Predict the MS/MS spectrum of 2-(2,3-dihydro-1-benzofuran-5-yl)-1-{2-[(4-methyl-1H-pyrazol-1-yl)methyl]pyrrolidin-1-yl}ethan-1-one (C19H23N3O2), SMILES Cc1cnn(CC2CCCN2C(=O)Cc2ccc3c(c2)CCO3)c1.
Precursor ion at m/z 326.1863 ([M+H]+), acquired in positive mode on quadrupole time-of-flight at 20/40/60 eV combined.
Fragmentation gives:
{77.039 2.5 <C6H5+>; 79.054 3.3 <C6H7+>; 84.081 27.4 <C5H10N+>; 103.055 2.5 <C8H7+>; 105.070 6.6 <C8H9+>; 133.065 66.8 <C9H9O+>; 166.134 10.6 <C9H16N3+>; 214.123 2.7 <C14H16NO+>; 244.134 100.0 <C15H18NO2+>; 326.187 27.5 <C19H24N3O2+>}
CCS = 181.6
